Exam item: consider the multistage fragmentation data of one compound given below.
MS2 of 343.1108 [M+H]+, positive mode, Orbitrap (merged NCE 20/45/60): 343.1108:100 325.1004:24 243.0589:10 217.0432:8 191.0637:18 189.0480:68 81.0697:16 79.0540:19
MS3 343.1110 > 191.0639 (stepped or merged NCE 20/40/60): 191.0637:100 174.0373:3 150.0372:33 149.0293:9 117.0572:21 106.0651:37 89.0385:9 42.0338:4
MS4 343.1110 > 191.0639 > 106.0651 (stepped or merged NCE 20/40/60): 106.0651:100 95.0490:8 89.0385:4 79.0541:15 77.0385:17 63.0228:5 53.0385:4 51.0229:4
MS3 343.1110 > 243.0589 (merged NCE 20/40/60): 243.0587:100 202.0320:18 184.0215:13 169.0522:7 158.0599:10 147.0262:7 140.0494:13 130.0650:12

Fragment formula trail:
C18H19N2O3S+ -(C8H8O3)-> C10H11N2S+ -(C3H3NS)-> C7H8N+
C18H19N2O3S+ -(C5H8O2)-> C13H11N2OS+
1. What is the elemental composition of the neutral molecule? C18H18N2O3S
2. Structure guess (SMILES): C(=O)(O)C1CC=CCC1C(=O)Nc1ccc(-c2csc(C)n2)cc1
